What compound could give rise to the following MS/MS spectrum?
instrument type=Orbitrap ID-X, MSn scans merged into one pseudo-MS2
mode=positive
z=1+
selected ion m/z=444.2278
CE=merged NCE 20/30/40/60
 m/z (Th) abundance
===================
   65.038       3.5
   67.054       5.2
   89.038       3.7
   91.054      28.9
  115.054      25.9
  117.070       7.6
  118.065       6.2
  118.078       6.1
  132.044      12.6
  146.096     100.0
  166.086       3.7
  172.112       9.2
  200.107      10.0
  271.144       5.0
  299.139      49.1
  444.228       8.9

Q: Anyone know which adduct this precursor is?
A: [M+H]+
Q: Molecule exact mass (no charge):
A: 443.2209
Q: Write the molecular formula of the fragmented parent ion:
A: C27H30N3O3+
Q: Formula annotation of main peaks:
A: 299.139 C17H19N2O3+; 146.096 C10H12N+; 91.054 C7H7+
Q: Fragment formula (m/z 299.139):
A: C17H19N2O3+
Q: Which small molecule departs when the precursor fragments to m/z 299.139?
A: C10H11N
Q: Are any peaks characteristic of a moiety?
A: 91.054 = benzyl/tropylium
Q: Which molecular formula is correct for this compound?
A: C27H29N3O3
Q: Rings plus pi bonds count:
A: 15
Q: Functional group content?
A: amide; lactam; benzene ring; piperidine
Q: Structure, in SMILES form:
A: O=C1Nc2ccccc2C1C1CCN(C(=O)C2CC(=O)N(c3ccc4c(c3)CCC4)C2)CC1
